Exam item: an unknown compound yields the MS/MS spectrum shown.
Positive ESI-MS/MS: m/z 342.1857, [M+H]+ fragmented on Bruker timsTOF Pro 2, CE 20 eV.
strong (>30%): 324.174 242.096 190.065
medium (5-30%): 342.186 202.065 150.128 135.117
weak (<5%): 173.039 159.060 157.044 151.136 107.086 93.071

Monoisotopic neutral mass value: 341.1773. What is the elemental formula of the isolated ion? C16H28N3O3S+. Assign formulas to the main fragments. 324.174 C16H26N3O2S+; 242.096 C10H16N3O2S+; 135.117 C10H15+. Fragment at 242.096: C10H16N3O2S+. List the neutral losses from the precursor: H2O (water) to 324.174. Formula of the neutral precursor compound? C16H27N3O3S. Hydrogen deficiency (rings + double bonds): 5. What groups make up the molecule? alcohol; sulfonamide; pyrrolidine; imidazole. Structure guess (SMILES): CC(C)n1cnc(S(=O)(=O)N2CCCC2C2CCCCC2O)c1.
